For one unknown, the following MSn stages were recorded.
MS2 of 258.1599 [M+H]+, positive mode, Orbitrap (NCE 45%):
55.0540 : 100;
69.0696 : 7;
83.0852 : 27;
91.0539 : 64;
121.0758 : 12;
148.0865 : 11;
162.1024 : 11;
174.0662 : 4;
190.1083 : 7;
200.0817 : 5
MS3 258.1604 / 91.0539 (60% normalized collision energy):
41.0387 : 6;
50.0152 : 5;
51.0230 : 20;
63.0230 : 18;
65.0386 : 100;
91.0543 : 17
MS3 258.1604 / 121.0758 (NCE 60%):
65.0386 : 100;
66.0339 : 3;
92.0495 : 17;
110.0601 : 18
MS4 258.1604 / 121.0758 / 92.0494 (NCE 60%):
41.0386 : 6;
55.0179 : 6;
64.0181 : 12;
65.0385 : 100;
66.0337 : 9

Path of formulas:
C15H20N3O+, minus C8H13N3O gives C7H7+
{"formula": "C15H19N3O", "smiles": "Cc1cccn2c(NC(=O)C(C)C3CCC3)cnc12"}
